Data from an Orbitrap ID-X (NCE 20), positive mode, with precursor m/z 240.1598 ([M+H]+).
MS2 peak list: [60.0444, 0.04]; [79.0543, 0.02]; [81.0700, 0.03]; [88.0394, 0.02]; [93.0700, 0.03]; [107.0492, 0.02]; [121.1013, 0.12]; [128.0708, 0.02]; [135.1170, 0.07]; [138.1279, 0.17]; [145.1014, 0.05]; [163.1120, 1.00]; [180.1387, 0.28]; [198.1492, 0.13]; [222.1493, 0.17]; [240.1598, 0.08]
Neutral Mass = 239.1521
Precursor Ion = C13H22NO3+
Fragments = 222.1493 C13H20NO2+; 198.1492 C11H20NO2+; 180.1387 C11H18NO+; 163.1120 C11H15O+; 145.1014 C11H13+; 138.1279 C9H16N+; 135.1170 C10H15+; 121.1013 C9H13+
Neutral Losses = H2O (water) to 222.1493; C2H2O (ketene) to 198.1492; C2H4O2 (acetic acid) to 180.1387
Formula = C13H21NO3
Rdbe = 4
Class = Amino acids, peptides, and analogues
Groups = carboxylic acid; amide
Smiles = CCCC=CC=CCC(CC(=O)O)NC(C)=O
Name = (5E,7E)-3-acetamidoundeca-5,7-dienoic acid
